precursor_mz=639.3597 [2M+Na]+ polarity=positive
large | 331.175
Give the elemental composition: C15H24N4O3. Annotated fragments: 331.175 C15H24N4NaO3+. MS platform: Bruker timsTOF Pro 2. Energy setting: 40 eV. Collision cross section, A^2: 258.7.
